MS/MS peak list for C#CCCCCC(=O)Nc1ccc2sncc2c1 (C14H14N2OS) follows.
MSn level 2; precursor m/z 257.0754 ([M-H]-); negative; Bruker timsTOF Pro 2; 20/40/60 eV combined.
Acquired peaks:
* 107.0505 (86) <C7H7O->
* 115.0305 (141)
* 117.0465 (273)
* 148.0104 (381) <C7H4N2S->
* 149.0182 (999) <C7H5N2S->
* 174.9972 (380) <C8H3N2OS->
* 189.0125 (151) <C9H5N2OS->
* 257.0756 (418) <C14H13N2OS->
CCS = 165.1
